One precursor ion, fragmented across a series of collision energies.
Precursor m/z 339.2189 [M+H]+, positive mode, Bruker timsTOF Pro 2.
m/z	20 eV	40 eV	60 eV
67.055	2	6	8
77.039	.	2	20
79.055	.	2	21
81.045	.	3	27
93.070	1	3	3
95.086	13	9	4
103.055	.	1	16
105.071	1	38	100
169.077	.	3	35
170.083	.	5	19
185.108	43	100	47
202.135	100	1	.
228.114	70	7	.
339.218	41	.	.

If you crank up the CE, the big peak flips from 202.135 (C12H16N3+) to 105.071 (C8H9+).
{"fragments": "228.114 C13H14N3O+, 202.135 C12H16N3+, 185.108 C12H13N2+, 170.083 C11H10N2+, 169.077 C11H9N2+, 105.071 C8H9+, 103.055 C8H7+, 95.086 C7H11+", "formula": "C20H26N4O", "smiles": "O=C(NCc1nccn1CCc1ccccc1)NC(C1CC1)C1CC1"}
